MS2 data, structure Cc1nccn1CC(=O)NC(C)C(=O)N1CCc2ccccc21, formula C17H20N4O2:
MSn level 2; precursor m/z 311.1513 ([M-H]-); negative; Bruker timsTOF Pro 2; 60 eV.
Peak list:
1) 116.051 [100]
2) 81.046 [24]
3) 118.067 [16]
